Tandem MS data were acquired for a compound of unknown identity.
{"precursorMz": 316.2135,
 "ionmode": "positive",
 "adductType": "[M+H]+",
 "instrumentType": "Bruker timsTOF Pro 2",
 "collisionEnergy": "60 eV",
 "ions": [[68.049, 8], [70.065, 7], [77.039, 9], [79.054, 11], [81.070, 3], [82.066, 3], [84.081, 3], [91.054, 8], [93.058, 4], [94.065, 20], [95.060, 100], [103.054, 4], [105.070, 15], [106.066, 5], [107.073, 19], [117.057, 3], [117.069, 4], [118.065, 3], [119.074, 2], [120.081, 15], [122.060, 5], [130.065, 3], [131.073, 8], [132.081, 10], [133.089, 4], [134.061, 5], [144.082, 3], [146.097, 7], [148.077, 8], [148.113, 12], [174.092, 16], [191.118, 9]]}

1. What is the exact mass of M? 315.2059
2. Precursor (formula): C17H26N5O+
3. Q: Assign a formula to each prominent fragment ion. 107.073 C7H9N+, 95.060 C5H7N2+, 94.065 C6H8N+
4. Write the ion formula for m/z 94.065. C6H8N+
5. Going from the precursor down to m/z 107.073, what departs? C10H17N4O
6. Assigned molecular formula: C17H25N5O
7. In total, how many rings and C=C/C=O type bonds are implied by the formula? 8
8. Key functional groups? amide, tertiary amine, piperidine, pyrazole
9. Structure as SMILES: N(C)C(=O)c1ccc(C2CCCCN2Cc2n[nH]cc2C)n1C
